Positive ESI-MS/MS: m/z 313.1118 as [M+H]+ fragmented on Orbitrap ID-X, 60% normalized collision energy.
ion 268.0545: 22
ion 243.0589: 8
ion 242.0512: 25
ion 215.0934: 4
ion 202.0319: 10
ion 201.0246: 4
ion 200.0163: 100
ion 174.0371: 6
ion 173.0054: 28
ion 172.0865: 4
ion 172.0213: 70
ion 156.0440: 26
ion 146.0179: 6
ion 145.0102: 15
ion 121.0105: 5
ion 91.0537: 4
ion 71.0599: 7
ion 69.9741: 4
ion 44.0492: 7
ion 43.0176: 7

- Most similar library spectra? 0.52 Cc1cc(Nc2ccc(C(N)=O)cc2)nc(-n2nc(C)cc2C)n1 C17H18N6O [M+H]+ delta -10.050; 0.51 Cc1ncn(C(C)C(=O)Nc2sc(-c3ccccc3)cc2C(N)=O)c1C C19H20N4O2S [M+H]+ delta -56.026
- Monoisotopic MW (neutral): 312.1045
- Formula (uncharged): C16H16N4OS
- Fragment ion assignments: 268.0545 C14H10N3OS+; 243.0589 C13H11N2OS+; 242.0512 C13H10N2OS+; 71.0599 C3H7N2+; 44.0492 C2H6N+
- Which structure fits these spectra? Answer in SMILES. Cc1nc2sc(-c3ccccc3)cc2c(=O)n1N=CN(C)C
- Compound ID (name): N,N-dimethyl-N'-(2-methyl-4-oxo-6-phenylthieno[2,3-d]pyrimidin-3(4H)-yl)imidoformamide
